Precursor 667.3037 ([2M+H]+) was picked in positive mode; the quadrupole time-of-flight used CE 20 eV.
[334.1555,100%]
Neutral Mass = 333.1477
Formula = C20H19N3O2
Fragments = 334.1555 C20H20N3O2+
